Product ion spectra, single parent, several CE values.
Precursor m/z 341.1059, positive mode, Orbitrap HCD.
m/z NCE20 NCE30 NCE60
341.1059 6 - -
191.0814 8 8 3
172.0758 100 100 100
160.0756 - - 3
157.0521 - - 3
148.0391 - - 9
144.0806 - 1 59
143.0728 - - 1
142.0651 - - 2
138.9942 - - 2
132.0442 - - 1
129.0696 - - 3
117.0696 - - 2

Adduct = [M+H]+
Fragments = 172.0758 C11H10NO+; 144.0806 C10H10N+
Formula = C19H17ClN2O2
Smiles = Cc1ccc2cc(CN(C)C(=O)c3cccc(Cl)c3)c(=O)[nH]c2c1
